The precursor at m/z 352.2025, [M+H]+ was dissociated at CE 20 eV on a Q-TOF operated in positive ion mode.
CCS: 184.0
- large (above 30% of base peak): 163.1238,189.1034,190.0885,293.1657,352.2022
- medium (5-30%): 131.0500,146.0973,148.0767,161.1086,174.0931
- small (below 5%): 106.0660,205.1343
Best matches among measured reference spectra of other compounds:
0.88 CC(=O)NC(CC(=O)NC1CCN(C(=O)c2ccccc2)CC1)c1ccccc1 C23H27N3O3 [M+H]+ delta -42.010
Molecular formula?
C21H25N3O2
double_bond_equivalents:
11
Groups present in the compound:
amide, aniline nitrogen, benzene ring
What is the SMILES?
C1CN(C)c2ccccc2CN1C(=O)CC(NC(C)=O)c1ccccc1
